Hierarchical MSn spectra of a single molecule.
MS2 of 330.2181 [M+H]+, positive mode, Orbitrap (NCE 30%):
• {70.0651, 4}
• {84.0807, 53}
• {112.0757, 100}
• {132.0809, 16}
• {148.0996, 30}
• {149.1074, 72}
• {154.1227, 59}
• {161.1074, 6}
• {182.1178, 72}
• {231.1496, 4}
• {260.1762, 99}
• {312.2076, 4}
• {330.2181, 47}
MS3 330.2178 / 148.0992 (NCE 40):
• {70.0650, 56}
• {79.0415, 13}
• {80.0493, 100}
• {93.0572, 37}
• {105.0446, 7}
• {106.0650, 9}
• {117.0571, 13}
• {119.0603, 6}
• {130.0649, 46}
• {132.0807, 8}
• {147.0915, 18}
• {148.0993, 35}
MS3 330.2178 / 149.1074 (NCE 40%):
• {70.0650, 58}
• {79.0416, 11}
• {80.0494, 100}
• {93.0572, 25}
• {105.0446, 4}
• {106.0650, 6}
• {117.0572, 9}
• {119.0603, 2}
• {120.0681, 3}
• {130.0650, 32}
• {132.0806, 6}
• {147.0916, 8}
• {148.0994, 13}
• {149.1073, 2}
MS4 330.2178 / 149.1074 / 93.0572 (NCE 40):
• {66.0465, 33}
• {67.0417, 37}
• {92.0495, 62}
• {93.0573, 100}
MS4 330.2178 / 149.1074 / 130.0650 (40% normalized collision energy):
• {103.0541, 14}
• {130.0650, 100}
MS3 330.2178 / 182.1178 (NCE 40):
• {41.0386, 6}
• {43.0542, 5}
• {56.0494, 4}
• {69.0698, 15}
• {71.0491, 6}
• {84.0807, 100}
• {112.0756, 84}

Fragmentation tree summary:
C19H28N3O2+, minus C10H16NO2 gives C9H12N2+
C19H28N3O2+, minus C10H15NO2 gives C9H13N2+, minus C3H6N gives C6H7N+
C19H28N3O2+, minus C10H15NO2 gives C9H13N2+, minus H5N gives C9H8N+
C19H28N3O2+, minus C9H12N2 gives C10H16NO2+
Q: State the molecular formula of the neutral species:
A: C19H27N3O2
Q: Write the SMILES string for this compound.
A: C(CC)C(=O)N1CCCC(C(=O)N2CCCC2c2ccncc2)C1
